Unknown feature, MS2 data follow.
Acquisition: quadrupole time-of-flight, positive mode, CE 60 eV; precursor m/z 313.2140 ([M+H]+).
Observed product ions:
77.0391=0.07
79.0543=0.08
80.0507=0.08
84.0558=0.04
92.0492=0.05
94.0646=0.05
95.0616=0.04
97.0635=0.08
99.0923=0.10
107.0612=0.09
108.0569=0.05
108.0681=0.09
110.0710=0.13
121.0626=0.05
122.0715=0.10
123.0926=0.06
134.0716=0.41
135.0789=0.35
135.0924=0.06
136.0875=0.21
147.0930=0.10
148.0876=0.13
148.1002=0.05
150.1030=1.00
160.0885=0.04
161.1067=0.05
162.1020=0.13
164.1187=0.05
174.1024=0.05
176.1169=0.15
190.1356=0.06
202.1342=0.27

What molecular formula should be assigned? C17H24N6. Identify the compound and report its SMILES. Cc1nc2c(c(N3CCCC(c4nncn4C)C3)n1)CCCC2.
